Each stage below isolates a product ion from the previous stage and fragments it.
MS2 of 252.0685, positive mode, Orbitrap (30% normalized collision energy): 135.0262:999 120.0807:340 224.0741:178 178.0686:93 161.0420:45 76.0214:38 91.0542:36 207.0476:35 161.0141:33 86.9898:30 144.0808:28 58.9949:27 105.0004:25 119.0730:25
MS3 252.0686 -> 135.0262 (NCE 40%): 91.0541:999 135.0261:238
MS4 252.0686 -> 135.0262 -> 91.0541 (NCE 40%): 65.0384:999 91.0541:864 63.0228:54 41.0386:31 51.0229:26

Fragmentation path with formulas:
C12H14NO3S+ -(C4H7NO3)-> C8H7S+ -(CS)-> C7H7+
Q: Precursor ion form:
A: [M+H]+
Q: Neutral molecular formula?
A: C12H13NO3S
Q: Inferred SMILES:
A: O=C(O)C1CSC(Cc2ccccc2)C(=O)N1
